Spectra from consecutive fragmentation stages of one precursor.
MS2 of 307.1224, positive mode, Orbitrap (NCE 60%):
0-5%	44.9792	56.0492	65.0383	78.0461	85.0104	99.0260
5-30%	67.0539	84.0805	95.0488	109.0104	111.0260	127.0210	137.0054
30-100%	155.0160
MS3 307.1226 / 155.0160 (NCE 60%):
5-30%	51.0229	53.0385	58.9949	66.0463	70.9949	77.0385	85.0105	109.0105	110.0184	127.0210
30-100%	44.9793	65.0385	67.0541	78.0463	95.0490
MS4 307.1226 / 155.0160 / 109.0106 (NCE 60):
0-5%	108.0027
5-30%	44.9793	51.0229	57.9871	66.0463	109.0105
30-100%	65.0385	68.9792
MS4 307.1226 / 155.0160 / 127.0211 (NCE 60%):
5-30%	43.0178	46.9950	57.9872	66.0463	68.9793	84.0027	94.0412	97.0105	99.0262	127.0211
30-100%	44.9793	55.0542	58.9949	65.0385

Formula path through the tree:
C14H19N4O2S+, minus C7H12N4 gives C7H7O2S+, minus CH2O2 gives C6H5S+
C14H19N4O2S+, minus C7H12N4 gives C7H7O2S+, minus CO gives C6H7OS+
adduct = [M+H]+
formula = C14H18N4O2S
smiles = Cc1sc(C(=O)O)cc1CN1CCCC(n2cncn2)C1
